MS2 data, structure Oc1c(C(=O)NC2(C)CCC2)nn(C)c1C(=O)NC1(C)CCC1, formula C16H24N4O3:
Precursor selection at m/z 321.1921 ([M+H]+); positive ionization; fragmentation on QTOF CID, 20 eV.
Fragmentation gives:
<peak_list>
  <peak mz="168.042" intensity="19" ann="C6H6N3O3+"/>
  <peak mz="185.068" intensity="100" ann="C6H9N4O3+"/>
  <peak mz="186.066" intensity="8" ann="C10H8N3O+"/>
  <peak mz="236.104" intensity="18" ann="C11H14N3O3+"/>
  <peak mz="253.130" intensity="88" ann="C11H17N4O3+"/>
  <peak mz="254.129" intensity="12"/>
  <peak mz="321.193" intensity="13" ann="C16H25N4O3+"/>
</peak_list>
